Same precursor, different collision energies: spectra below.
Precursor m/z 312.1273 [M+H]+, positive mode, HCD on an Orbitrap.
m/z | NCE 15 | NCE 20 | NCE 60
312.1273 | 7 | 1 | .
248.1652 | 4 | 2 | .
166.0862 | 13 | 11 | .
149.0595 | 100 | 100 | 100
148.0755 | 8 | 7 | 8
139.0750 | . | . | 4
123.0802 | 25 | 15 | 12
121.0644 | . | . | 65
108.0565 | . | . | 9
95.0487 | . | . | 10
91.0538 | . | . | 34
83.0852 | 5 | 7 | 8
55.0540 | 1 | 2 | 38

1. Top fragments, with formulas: 166.0862 C9H12NO2+; 149.0595 C9H9O2+; 123.0802 C8H11O+; 121.0644 C8H9O+; 91.0538 C7H7+; 55.0540 C4H7+
2. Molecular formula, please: C15H21NO4S
3. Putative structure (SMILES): COc1ccc(C(=O)NS(=O)(=O)C2CCCCC2)c(C)c1
